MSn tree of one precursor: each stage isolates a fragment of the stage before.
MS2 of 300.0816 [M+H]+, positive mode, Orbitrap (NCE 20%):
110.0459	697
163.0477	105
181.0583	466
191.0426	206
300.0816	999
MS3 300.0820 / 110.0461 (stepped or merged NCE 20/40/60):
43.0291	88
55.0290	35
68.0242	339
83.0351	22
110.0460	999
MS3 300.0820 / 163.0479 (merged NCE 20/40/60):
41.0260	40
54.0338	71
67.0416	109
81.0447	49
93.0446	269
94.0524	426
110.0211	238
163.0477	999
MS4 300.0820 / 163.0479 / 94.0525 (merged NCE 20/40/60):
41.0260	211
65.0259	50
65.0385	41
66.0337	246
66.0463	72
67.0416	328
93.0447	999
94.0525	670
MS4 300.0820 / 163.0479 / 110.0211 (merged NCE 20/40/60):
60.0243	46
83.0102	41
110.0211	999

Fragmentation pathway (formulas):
C10H9F3N7O+, minus C7H5F3N2O gives C3H4N5+
C10H9F3N7O+, minus C4H3N5O gives C6H6F3N2+, minus CF3 gives C5H6N2+
C10H9F3N7O+, minus C4H3N5O gives C6H6F3N2+, minus C3H3N gives C3H3F3N+
{"formula": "C10H8F3N7O", "smiles": "FC(F)(F)Cn1ccc(Cc2nc(-c3ncn[nH]3)no2)n1"}
